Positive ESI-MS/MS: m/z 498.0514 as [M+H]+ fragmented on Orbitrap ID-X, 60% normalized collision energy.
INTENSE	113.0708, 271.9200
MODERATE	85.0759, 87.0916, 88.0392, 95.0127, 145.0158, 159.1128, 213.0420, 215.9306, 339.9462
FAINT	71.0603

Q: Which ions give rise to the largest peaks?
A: 339.9462 C12H7INO3+, 271.9200 C8H3INO2+, 215.9306 C6H3IN+, 159.1128 C7H15N2O2+, 113.0708 C5H9N2O+, 95.0127 C5H3O2+, 87.0916 C4H11N2+, 85.0759 C4H9N2+
Q: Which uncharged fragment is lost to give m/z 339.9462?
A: C7H14N2O2
Q: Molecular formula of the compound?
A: C19H20IN3O5
Q: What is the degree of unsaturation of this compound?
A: 11
Q: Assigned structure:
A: CCOC(=O)N1CCN(C(=O)c2cc(I)ccc2NC(=O)c2ccco2)CC1
